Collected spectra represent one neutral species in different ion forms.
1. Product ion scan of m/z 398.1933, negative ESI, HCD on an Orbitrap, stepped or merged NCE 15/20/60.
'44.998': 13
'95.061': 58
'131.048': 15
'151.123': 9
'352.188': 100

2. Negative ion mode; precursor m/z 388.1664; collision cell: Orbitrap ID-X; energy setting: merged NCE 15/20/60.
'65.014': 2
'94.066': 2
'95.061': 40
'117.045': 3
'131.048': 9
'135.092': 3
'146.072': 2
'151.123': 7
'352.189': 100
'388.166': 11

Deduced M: 353.1951 from 398.1933 as [M+HCOO]-; 353.1970 from 388.1664 as [M+Cl]-.
Elemental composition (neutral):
C18H23N7O
Key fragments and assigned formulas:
from the [M+HCOO]- precursor, 352.188 C18H22N7O-; 151.123 C9H15N2-; 95.061 C5H7N2-
Resolved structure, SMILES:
CCc1c(C(=O)Nc2cccc(-c3nnnn3C)c2)cnn1C(C)(C)C
